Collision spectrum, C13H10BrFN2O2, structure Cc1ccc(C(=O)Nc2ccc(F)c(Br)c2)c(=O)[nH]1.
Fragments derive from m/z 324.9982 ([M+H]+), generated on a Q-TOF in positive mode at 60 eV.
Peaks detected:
80.049 65 C5H6N+ | 81.033 5 | 108.045 56 C6H6NO+ | 132.035 3 | 136.040 100 C7H6NO2+ | 199.062 3 | 199.068 4 C12H8FN2+ | 228.067 6
Ion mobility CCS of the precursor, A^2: 163.9
